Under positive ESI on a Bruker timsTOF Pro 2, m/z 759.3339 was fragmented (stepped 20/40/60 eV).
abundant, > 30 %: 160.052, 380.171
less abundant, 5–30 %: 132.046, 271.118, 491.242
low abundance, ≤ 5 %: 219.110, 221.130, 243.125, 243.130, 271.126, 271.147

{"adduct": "[2M+H]+", "formula": "C20H21N5O3", "smiles": "Cn1nnc2cc(C(=O)N3CCC(C(=O)Nc4ccccc4O)CC3)ccc21", "name": "N-(2-hydroxyphenyl)-1-(1-methyl-1H-1,2,3-benzotriazole-5-carbonyl)piperidine-4-carboxamide"}
